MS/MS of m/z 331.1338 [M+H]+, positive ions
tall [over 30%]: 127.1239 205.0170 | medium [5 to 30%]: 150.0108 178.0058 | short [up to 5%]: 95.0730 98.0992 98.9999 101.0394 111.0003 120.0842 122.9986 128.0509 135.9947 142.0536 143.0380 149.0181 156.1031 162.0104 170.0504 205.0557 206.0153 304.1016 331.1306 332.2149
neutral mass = 330.1247
formula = C17H19ClN4O
groups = amide; secondary amine; benzene ring; piperidine; pyrazole; aryl chloride
name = 7-[3-(2-chlorophenyl)-1H-pyrazole-4-carbonyl]-2,7-diazaspiro[3.5]nonane
smiles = O=C(c1c[nH]nc1-c1ccccc1Cl)N1CCC2(CC1)CNC2
instrument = Bruker timsTOF Pro 2
collision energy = 20/40/60 eV combined
ccs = 200.4
